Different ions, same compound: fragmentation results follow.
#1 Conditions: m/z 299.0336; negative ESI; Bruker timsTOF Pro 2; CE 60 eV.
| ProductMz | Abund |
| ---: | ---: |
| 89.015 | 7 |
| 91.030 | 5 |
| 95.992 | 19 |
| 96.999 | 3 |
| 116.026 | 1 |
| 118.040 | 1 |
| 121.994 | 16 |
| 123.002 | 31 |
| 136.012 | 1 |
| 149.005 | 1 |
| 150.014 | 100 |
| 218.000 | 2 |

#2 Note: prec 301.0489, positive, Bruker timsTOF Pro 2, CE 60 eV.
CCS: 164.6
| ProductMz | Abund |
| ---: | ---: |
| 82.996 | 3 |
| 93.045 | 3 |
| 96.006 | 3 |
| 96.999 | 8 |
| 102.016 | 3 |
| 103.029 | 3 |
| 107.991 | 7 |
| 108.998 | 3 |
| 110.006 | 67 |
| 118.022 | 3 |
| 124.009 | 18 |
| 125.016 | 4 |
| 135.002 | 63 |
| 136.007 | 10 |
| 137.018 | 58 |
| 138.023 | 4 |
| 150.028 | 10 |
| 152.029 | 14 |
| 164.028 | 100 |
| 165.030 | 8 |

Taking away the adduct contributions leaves 300.0409 from 299.0336 as [M-H]-, 300.0416 from 301.0489 as [M+H]+.
1. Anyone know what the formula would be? C10H7F3N6S
2. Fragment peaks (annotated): from the [M-H]- precursor, 150.014 C6H4N3S-
3. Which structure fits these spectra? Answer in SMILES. FC(F)(F)c1n[nH]c(CNc2ncnc3sccc23)n1
